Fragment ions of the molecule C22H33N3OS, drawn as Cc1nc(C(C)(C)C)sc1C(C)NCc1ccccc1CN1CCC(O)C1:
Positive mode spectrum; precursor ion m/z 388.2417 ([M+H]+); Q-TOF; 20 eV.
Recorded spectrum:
strong (>30%): 182.1007 207.1502
medium (5-30%): 184.0970 190.1233 388.2425
